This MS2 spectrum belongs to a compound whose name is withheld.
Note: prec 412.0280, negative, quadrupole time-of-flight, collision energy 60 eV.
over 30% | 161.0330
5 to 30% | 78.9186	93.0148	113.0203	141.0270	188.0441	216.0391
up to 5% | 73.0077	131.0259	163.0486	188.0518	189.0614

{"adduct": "[M-H]-", "formula": "C17H15BrF3N3O", "groups": "amide, benzene ring, pyrazole, trifluoromethyl, aryl bromide", "name": "5-[1-(4-bromophenyl)cyclopropanecarbonyl]-3-(trifluoromethyl)-1H,4H,5H,6H,7H-pyrazolo[4,3-c]pyridine", "smiles": "n1[nH]c2c(c1C(F)(F)F)CN(C(=O)C1(c3ccc(Br)cc3)CC1)CC2"}
